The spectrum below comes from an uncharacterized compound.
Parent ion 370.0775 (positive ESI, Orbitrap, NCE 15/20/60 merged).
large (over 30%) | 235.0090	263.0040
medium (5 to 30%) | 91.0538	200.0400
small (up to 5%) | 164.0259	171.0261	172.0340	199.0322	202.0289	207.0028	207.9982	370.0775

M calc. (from [M+H]+): 370.0775 - 1.0073 = 369.0702 Da
Of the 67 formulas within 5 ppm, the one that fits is C19H16ClN3OS (-0.1 ppm, RDBE 13).
Breaking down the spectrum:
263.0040 C12H8ClN2OS+, loss of C7H9N
235.0090 C11H8ClN2S+, loss of C8H9NO
200.0400 C11H8N2S+, loss of C8H9ClNO
91.0538 C7H7+, loss of C12H10ClN3OS; benzyl/tropylium
The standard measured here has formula C19H16ClN3OS and structure O=C(CSc1ccc(-c2ccc(Cl)cc2)nn1)NCc1ccccc1.
